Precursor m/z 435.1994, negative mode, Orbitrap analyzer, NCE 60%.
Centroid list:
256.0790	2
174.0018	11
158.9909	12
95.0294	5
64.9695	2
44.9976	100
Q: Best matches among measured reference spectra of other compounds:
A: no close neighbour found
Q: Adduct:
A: [M+HCOO]-
Q: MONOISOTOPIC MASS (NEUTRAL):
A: 390.2016
Q: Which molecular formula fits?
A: C18H26N6O4
Q: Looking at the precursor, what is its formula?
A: C19H27N6O6-
Q: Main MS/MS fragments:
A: 44.9976 CHO2-
Q: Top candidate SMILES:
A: COc1ccc2nnc(CNC(=O)C3CCCN(C(=O)OC(C)(C)C)C3)n2n1
